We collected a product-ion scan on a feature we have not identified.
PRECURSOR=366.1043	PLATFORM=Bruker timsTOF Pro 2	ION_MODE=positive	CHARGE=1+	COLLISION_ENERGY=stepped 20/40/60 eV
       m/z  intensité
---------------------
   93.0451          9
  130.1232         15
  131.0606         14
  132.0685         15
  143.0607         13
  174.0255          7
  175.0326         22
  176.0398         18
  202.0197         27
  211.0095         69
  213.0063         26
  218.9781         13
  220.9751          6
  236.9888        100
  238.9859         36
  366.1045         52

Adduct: [M+H]+
Formula: C17H20ClN3O2S
Smiles: O=C(Nc1cccnc1-c1ccc(Cl)s1)NC1CCC(CO)CC1
